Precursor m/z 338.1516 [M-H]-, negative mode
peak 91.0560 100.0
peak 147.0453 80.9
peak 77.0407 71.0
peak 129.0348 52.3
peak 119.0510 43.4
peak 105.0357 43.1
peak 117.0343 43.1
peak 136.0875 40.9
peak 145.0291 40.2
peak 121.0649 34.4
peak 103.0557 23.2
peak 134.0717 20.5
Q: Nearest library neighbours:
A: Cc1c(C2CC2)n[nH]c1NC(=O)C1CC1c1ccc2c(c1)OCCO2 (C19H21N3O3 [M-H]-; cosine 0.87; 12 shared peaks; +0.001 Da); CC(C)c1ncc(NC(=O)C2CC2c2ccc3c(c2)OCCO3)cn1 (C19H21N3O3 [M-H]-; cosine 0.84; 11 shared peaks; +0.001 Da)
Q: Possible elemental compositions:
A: C12H21N9OS (-0.3 ppm), C11H23ClFN7O2 (+0.9 ppm), C19H21N3O3 (+1.7 ppm), C14H22ClN7O (+4.2 ppm); 43 CHNOPSFCl formulas within 10 ppm
Q: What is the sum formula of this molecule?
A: C19H21N3O3
Q: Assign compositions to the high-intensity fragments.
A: 147.0453 C9H7O2-; 136.0875 C7H10N3-; 129.0348 C9H5O-; 119.0510 C8H7O-; 117.0343 C8H5O-; 105.0357 C7H5O-; 91.0560 C7H7-; 77.0407 C6H5-
Q: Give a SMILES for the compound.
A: Cn1nc2c(c1NC(=O)C1CC1c1ccc3c(c1)OCCO3)CCC2
Q: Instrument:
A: Bruker timsTOF Pro 2
Q: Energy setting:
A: 60 eV
Q: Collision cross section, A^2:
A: 195.7
